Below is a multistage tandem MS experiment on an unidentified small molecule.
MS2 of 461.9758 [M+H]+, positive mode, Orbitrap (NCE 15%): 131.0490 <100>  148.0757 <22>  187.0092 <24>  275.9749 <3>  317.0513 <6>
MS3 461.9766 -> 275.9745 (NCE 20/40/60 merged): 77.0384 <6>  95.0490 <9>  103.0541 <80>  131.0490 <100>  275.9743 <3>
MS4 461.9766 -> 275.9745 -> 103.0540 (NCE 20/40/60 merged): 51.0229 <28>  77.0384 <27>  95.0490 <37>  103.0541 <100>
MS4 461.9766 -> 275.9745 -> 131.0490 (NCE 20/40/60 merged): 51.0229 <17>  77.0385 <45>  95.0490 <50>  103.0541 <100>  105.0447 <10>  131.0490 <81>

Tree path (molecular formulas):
C18H16Cl4N3OS+ -(C7H7ClN2S)-> C11H9Cl3NO+ -(C3H2Cl3NO)-> C8H7+
C18H16Cl4N3OS+ -(C7H7ClN2S)-> C11H9Cl3NO+ -(C2H2Cl3N)-> C9H7O+
Candidate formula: C18H15Cl4N3OS. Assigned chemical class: Cinnamic acid amides. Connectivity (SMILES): O=C(C=Cc1ccccc1)NC(NC(=S)Nc1ccc(Cl)cc1)C(Cl)(Cl)Cl.
